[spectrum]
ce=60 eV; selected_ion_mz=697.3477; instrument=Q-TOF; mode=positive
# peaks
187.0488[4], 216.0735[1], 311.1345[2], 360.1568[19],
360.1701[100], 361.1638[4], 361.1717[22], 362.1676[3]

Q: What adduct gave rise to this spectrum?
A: [2M+Na]+
Q: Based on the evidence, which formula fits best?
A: C20H23N3O2
Q: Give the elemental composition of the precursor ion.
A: C40H46N6NaO4+
Q: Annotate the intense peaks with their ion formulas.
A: 187.0488 C8H8N2NaO2+
Q: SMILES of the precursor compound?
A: COc1ccc(NC(=O)N2CC3(CCC3)C2c2ccccc2)c(C)n1
Q: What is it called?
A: N-(6-methoxy-2-methylpyridin-3-yl)-1-phenyl-2-azaspiro[3.3]heptane-2-carboxamide
